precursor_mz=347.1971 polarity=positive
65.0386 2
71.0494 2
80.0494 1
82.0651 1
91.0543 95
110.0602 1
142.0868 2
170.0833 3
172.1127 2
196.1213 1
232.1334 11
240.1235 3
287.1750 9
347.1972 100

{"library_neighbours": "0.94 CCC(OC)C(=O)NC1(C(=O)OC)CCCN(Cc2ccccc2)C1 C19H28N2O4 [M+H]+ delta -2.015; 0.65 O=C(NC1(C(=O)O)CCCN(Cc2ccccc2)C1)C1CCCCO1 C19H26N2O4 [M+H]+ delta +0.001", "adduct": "[M+H]+", "neutral_mass": "346.1893", "formula": "C19H26N2O4", "fragments": "287.1750 C17H23N2O2+, 232.1334 C14H18NO2+, 91.0543 C7H7+", "smiles": "COC(=O)C1(NC(=O)C2CCCO2)CCCN(Cc2ccccc2)C1", "instrument": "Bruker timsTOF Pro 2", "collision_energy": "stepped 20/40/60 eV", "ccs": "181.8"}
